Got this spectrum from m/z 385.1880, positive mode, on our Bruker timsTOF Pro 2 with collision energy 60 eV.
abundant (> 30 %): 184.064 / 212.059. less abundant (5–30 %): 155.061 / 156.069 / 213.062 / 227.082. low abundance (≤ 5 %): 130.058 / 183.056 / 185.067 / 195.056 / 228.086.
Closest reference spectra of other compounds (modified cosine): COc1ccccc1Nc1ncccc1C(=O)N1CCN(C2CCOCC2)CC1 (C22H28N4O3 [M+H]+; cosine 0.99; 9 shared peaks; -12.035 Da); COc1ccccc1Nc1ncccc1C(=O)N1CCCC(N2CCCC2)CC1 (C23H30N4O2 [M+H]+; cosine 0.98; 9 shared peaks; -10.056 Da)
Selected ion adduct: [M+H]+
Formula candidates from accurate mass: C17H25FN4O5 (-0.5 ppm), C18H29N2O5P (-1.8 ppm), C20H24N4O4 (+2.5 ppm), C10H25ClF4N8O (+8.1 ppm); 82 CHNOPSFCl formulas within 10 ppm
Molecular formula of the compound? C20H24N4O4
Parent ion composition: C20H25N4O4+
Major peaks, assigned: 227.082 C13H11N2O2+; 212.059 C12H8N2O2+; 184.064 C11H8N2O+; 183.056 C11H7N2O+; 156.069 C10H8N2+; 155.061 C10H7N2+
Connectivity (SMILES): COc1ccccc1Nc1ncccc1C(=O)NCC1(C(N)=O)CCOCC1
